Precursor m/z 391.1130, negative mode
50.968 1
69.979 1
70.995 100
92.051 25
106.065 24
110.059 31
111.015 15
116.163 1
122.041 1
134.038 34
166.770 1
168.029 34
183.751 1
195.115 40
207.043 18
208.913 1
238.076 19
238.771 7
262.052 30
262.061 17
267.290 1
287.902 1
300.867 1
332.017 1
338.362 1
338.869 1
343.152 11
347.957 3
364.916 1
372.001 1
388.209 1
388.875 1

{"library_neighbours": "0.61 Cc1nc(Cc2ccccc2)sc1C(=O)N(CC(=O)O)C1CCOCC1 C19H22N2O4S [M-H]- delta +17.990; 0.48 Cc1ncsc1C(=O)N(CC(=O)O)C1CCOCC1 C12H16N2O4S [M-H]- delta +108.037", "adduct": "[M-H]-", "formula": "C19H21FN2O4S", "precursor_ion": "C19H20FN2O4S-", "smiles": "C(=O)(O)CN(C(=O)c1sc(Cc2ccc(F)cc2)nc1C)C1CCOCC1", "name": "2-(1-{2-[(4-fluorophenyl)methyl]-4-methyl-1,3-thiazol-5-yl}-N-(oxan-4-yl)formamido)acetic acid", "instrument": "Bruker timsTOF Pro 2", "collision_energy": "40 eV", "ccs": "204.6"}
